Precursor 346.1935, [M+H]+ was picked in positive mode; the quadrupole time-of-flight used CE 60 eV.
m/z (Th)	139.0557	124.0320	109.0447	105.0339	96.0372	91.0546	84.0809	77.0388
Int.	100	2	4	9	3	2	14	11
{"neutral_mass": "345.1853", "precursor_ion": "C19H25FN3O2+", "fragments": "139.0557 C8H8FO+; 109.0447 C7H6F+; 105.0339 C7H5O+; 84.0809 C5H10N+; 77.0388 C6H5+", "diagnostic_ions": "109.0447 = fluorobenzyl, 77.0388 = phenyl", "formula": "C19H24FN3O2", "rdbe": "9", "groups": "amide; methoxy; benzene ring; pyrrolidine; pyrazole; aryl fluoride", "name": "3-(3-fluoro-4-methoxyphenyl)-1-{2-[(4-methyl-1H-pyrazol-1-yl)methyl]pyrrolidin-1-yl}propan-1-one", "smiles": "COc1ccc(CCC(=O)N2CCCC2Cn2cc(C)cn2)cc1F"}
